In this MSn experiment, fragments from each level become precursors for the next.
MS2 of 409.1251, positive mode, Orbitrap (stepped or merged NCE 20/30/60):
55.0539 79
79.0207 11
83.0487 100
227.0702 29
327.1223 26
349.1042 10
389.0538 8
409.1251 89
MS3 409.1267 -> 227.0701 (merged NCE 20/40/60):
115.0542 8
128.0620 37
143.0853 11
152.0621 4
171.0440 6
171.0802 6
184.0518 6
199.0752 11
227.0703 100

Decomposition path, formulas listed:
C21H22NaO7+ -(C7H11NaO4)-> C14H11O3+
Ion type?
[M+Na]+
Formula:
C21H22O7
Can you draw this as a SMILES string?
CC=C(C)C(=O)OC1C(OC(C)=O)c2c(ccc3ccc(=O)oc23)OC1(C)C
Give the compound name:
DL-Praeruptorin A
